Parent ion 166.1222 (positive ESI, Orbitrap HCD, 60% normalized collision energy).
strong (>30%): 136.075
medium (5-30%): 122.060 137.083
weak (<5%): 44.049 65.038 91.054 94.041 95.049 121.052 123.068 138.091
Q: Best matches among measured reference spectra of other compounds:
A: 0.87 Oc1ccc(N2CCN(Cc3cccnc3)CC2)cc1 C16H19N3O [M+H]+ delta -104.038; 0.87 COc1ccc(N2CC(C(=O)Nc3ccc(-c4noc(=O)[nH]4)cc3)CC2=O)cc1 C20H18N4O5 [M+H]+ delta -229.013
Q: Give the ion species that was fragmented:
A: [M]+
Q: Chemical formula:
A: C10H16NO+
Q: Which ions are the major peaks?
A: 137.083 C8H11NO+; 136.075 C8H10NO+; 122.060 C7H8NO+
Q: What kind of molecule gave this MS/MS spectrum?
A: Benzene and substituted derivatives / Aniline and substituted anilines
Q: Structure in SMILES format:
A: CC[N+](C)(C)c1cccc(O)c1
Q: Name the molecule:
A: edrophonium
